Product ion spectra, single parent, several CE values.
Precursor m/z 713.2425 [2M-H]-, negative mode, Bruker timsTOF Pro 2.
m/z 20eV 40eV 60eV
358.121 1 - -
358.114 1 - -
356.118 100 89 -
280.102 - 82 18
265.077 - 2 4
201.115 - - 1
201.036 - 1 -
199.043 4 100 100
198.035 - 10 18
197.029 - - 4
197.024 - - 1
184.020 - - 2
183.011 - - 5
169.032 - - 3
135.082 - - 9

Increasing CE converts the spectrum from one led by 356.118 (C16H22NO6S-) to one led by 199.043 (C9H11O3S-).
formula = C16H23NO6S
smiles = COCC1(C(=O)O)CCCN1S(=O)(=O)c1ccc(OC)c(C)c1C
name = 1-(4-methoxy-2,3-dimethylbenzenesulfonyl)-2-(methoxymethyl)pyrrolidine-2-carboxylic acid
